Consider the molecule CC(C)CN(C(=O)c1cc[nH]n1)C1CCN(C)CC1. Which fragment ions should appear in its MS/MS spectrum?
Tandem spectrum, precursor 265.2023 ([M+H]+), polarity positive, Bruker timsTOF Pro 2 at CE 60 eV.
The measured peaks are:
Ion at 67.0527, int. 4 | Ion at 68.0498, int. 8
Ion at 70.0653, int. 81 | Ion at 82.0645, int. 10
Ion at 83.0730, int. 20 | Ion at 86.0956, int. 3
Ion at 94.0660, int. 2 | Ion at 95.0241, int. 65
Ion at 96.0808, int. 23 | Ion at 98.0964, int. 100
Ion at 108.0433, int. 3
CCS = 162.2
